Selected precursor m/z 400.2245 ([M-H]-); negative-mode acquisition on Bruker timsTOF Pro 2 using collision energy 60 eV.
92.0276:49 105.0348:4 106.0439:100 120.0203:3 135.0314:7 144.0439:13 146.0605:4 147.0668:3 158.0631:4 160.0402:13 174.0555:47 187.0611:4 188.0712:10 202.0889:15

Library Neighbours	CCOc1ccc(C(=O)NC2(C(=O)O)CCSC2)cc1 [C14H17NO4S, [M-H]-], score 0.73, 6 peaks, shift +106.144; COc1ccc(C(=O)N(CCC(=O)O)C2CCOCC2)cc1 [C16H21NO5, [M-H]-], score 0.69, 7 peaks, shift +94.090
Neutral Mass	401.2315
Candidate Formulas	C22H31N3O4 (+0.8 ppm), C14H35N5O6S (+2.4 ppm), C17H31F4N3O3 (+4.0 ppm), C20H36FN3S2 (-4.2 ppm); 58 CHNOPSFCl formulas within 10 ppm
Formula	C22H31N3O4
Fragments	202.0889 C12H12NO2-, 188.0712 C11H10NO2-, 174.0555 C10H8NO2-, 160.0402 C9H6NO2-, 158.0631 C10H8NO-, 146.0605 C9H8NO-, 105.0348 C7H5O-
Smiles	C1CCC1(CC(N)=O)NC(=O)c1ccc(OCC(=O)N2C(C)CCCC2C)cc1
